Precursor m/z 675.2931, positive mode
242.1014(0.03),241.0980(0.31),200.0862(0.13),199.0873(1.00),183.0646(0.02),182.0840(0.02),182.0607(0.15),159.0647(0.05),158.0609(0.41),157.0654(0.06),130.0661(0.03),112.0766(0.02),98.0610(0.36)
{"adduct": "[2M+H]+", "formula": "C19H19N3O3", "rdbe": "12", "groups": "lactam; benzene ring", "smiles": "O=C1CCCC(Cc2nc(COc3ccc4ccccc4c3)no2)N1", "instrument": "Bruker timsTOF Pro 2", "collision_energy": "60 eV", "ccs": "241.8"}
